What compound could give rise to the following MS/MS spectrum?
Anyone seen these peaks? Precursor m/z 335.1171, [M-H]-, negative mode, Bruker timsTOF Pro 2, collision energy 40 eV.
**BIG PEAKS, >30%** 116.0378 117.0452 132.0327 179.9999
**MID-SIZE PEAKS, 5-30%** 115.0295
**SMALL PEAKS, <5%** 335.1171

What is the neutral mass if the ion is [M-H]-? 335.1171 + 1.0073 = 336.1244 Da.
Of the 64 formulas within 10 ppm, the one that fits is C15H20N4O3S (-3.7 ppm, RDBE 8).
What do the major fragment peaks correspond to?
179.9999 C7H4N2O2S-, loss of C8H15N2O
117.0452 C7H5N2-, loss of C8H14N2O3S
116.0378 C7H4N2-, loss of C8H15N2O3S
115.0295 C7H3N2-, loss of C8H16N2O3S
Suggested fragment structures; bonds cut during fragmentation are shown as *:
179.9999 *S(=O)(=O)c1c[nH]c2ncccc12
117.0452 *c1c[nH]c2ncccc12
116.0378 *c1c[nH]c2ncccc12
115.0295 *c1c[nH]c2ncccc12
It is 3-(2-methylpropyl)-4-{1H-pyrrolo[2,3-b]pyridine-3-sulfonyl}piperazin-2-one, C15H20N4O3S; SMILES string CC(C)CC1C(=O)NCCN1S(=O)(=O)c1c[nH]c2ncccc12.
